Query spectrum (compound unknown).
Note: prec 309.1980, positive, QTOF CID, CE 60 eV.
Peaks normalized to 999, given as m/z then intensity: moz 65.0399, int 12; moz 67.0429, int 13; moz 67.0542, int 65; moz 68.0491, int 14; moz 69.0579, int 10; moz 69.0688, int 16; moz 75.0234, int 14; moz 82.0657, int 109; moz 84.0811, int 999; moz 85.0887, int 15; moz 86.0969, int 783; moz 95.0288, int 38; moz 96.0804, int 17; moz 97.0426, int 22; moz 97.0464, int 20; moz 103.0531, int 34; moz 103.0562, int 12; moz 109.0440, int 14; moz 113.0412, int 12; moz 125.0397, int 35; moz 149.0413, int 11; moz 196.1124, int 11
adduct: [M+H]+
formula: C17H25FN2O2
smiles: CC(C)CC(N)C(=O)N1CCC(Oc2ccc(F)cc2)CC1
name: (2S)-2-amino-1-[4-(4-fluorophenoxy)piperidin-1-yl]-4-methylpentan-1-one
